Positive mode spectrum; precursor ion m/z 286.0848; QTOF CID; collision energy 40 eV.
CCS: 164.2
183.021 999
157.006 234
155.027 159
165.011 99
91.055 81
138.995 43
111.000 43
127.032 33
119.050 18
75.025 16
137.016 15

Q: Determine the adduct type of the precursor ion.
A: [M+H]+
Q: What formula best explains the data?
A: C13H16ClNO4
Q: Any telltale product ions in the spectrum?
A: 91.055 = benzyl/tropylium
Q: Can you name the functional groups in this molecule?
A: carboxylic acid; tertiary amine; benzene ring; aryl chloride
Q: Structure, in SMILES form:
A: c1(CN(C)C(C)C(=O)O)cc(Cl)c2c(c1)OCCO2
